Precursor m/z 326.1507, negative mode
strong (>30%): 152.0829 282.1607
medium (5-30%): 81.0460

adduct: [M-H]-
formula: C18H21N3O3
fragments: 282.1607 C17H20N3O-; 152.0829 C7H10N3O-; 81.0460 C4H5N2-
rdbe: 10
smiles: Cn1nccc1C(NC(=O)CC1CCc2ccccc2C1)C(=O)O
name: 2-(1-methyl-1H-pyrazol-5-yl)-2-[2-(1,2,3,4-tetrahydronaphthalen-2-yl)acetamido]acetic acid
instrument: Bruker timsTOF Pro 2
collision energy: stepped 20/40/60 eV
ccs: 187.2
